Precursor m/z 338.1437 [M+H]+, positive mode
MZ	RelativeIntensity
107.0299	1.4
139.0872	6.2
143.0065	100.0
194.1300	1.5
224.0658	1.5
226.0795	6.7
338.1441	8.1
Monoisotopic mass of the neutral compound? 337.1357
Candidate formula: C17H21ClFN3O
Q: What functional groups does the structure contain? alcohol, tertiary amine, benzene ring, piperidine, pyrazole, aryl fluoride, aryl chloride
Proposed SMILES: OCCn1nccc1C1CCN(Cc2cc(F)ccc2Cl)CC1
Instrument: Bruker timsTOF Pro 2
Collision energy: 40 eV
CCS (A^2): 180.3
